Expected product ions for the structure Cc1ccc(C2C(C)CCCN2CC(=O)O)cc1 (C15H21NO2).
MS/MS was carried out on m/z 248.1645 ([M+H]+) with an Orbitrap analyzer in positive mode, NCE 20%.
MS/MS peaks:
81.0698 [12]
88.0392 [2]
105.0698 [61]
119.0855 [3]
131.0854 [5]
173.1325 [20]
202.1589 [2]
248.1642 [100]
